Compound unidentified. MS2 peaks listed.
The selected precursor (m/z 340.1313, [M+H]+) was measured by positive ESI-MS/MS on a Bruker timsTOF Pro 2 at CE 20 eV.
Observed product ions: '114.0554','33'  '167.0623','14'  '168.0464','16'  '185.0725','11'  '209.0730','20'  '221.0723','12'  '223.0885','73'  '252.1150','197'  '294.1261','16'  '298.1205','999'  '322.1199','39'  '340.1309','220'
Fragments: 298.1205 C13H17FN3O4+; 252.1150 C12H15FN3O2+; 223.0885 C11H12FN2O2+
Neutral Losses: C2H2O (ketene) to 298.1205
Formula: C15H18FN3O5
Smiles: CC(=O)N(CC(=O)O)CC1CN(C(=O)c2cncc(F)c2)CCO1
